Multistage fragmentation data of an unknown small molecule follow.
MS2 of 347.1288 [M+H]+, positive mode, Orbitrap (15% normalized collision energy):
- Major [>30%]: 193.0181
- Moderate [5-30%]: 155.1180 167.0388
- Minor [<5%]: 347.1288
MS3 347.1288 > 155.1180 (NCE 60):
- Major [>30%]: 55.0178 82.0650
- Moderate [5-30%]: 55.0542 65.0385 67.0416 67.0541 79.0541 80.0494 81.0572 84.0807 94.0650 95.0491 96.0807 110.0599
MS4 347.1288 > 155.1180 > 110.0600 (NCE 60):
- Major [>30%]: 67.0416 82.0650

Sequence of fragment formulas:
C15H19N6O2S+ -(C7H4N4OS)-> C8H15N2O+ -(C2H7N)-> C6H8NO+
1. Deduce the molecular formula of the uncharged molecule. C15H18N6O2S
2. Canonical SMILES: O=C1CCC(NC(=O)Nc2cn[nH]c2-c2nccs2)C2(CCC2)N1
